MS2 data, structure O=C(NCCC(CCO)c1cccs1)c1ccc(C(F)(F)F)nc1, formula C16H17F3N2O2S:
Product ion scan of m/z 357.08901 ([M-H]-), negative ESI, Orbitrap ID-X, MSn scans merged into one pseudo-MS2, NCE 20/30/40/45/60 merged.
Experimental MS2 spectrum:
m/z | height | annotation
41.99800 | 18.0 | CNO-
68.99567 | 50.2 | CF3-
76.01922 | 2.7 | C5H2N-
92.99576 | 14.4 | 
106.00987 | 2.2 | C6HFN-
146.02207 | 100.0 | C6H3F3N-
189.02794 | 4.2 | C7H4F3N2O-
357.08880 | 42.9 | C16H16F3N2O2S-
